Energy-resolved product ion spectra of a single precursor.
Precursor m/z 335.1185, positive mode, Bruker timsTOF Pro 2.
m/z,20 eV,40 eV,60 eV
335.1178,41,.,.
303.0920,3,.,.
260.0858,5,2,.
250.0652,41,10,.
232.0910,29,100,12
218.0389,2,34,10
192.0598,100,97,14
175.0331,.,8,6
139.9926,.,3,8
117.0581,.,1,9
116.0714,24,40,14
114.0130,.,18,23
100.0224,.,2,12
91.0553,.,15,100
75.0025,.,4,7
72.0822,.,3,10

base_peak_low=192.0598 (C9H10N3S+); base_peak_high=91.0553 (C7H7+)
Adduct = [M+H]+
Formula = C15H18N4O3S
Smiles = COC(=O)NC(C)(C)C(=O)Nc1nnc(Cc2ccccc2)s1
